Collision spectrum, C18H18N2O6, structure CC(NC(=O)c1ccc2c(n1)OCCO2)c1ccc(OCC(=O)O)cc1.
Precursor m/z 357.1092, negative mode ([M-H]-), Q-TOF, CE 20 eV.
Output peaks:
Large (over 30%): [119.0505 [C8H7O-], 357.1101 [C18H17N2O6-]]
Medium (5 to 30%): [179.0464 [C8H7N2O3-], 299.1037 [C16H15N2O4-]]
Small (up to 5%): [133.0665 [C9H9O-], 136.0395 [C7H6NO2-], 313.1193 [C17H17N2O4-]]
Collision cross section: 178.2
